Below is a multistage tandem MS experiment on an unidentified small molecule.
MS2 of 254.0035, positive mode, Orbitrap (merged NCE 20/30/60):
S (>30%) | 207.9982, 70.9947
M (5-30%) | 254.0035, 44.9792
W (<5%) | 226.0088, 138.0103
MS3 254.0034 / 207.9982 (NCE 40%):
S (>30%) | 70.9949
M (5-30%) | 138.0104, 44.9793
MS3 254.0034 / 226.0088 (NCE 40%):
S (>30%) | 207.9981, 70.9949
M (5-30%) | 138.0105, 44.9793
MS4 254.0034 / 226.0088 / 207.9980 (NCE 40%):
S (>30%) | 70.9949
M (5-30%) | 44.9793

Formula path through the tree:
C11H9ClNO2S+, minus CH2O2 gives C10H7ClNS+
C11H9ClNO2S+, minus CO gives C10H9ClNOS+, minus H2O gives C10H7ClNS+
Precursor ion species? [M+H]+. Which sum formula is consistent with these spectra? C11H8ClNO2S. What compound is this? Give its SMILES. O=C(O)Cc1csc(-c2cccc(Cl)c2)n1.
